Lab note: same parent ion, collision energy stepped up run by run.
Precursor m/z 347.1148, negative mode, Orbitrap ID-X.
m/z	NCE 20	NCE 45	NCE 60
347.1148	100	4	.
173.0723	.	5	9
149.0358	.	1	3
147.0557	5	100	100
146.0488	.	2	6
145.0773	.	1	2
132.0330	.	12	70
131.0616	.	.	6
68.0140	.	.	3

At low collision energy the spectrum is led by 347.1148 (C19H15N4O3-); at high energy, 147.0557 (C8H7N2O-) takes over.
{"adduct": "[M-H]-", "fragments": "147.0557 C8H7N2O-, 132.0330 C7H4N2O-", "formula": "C19H16N4O3", "smiles": "Cc1ccc(NC(=O)c2ccc3[nH]c(=O)n(C)c3c2)cc1-c1ncco1"}
